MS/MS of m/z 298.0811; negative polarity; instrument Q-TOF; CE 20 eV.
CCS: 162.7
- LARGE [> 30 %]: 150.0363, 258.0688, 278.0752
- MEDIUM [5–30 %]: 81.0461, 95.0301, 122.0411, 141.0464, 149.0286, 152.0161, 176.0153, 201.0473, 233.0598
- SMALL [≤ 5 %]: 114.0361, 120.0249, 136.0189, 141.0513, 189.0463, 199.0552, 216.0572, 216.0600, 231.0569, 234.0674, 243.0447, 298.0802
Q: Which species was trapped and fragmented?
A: [M-H]-
Q: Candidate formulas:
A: C13H12F3N3O2 (+0.7 ppm), C8H18FN5O2S2 (-0.7 ppm), C16H14FN3S (-2.9 ppm), C10H22ClN3OS2 (-3.0 ppm), C7H14F5N3O4 (-6.9 ppm); 38 CHNOPSFCl formulas within 10 ppm
Q: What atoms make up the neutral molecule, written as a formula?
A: C13H12F3N3O2
Q: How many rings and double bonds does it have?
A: 8
Q: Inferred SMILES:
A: Cn1cc(C(=O)Nc2ccc(F)cc2OCC(F)F)cn1
Q: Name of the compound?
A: N-[2-(2,2-difluoroethoxy)-4-fluorophenyl]-1-methyl-1H-pyrazole-4-carboxamide
